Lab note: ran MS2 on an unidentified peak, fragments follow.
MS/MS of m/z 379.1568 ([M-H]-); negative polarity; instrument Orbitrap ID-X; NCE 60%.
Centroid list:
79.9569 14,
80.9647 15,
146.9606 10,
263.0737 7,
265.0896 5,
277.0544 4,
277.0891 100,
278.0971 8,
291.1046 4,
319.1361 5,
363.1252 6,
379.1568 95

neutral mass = 380.1657
formula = C20H28O5S
smiles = CC(C)c1cc2c(cc1S(=O)(=O)O)C1(C)CCCC(C)(C(=O)O)C1CC2
name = Ecabet
